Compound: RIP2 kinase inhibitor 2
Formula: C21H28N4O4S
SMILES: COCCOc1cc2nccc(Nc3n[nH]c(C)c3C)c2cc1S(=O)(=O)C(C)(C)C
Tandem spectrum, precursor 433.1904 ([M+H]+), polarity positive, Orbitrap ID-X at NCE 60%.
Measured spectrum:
BEGIN PEAKS
53.039 <2>
81.033 <15>
132.068 <3>
145.003 <2>
211.099 <4>
212.082 <3>
224.107 <3>
225.114 <22> "C13H13N4+"
226.122 <55>
252.101 <4>
253.109 <100> "C14H13N4O+"
254.117 <19>
255.070 <15> "C13H11N4S+"
255.124 <7> "C14H15N4O+"
267.125 <7> "C15H15N4O+"
271.047 <3>
281.141 <12> "C16H17N4O+"
283.066 <4> "C14H11N4OS+"
END PEAKS
